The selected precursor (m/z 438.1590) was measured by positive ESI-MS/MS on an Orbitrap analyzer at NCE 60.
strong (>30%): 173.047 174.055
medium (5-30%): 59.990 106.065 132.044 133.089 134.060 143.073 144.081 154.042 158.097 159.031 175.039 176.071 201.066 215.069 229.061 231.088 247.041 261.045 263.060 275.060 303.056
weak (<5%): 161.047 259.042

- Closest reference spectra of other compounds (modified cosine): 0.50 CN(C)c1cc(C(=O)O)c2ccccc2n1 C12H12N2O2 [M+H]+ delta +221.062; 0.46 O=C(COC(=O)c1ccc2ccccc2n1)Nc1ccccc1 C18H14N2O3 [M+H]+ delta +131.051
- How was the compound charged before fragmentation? [M+H]+
- Top-ranked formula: C22H23N5O3S
- Resolved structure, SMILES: COc1cccc2cc(-c3nnc(SCC(=O)Nc4ccccc4C(C)C)n3N)oc12
